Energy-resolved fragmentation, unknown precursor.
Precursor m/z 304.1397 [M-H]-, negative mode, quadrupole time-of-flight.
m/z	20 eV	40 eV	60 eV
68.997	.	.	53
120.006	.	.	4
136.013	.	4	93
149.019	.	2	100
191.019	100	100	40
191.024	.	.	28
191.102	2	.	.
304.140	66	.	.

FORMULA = C12H18F3N5O
SMILES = CC1CC(C)CN(C(=O)NCc2nc(C(F)(F)F)n[nH]2)C1
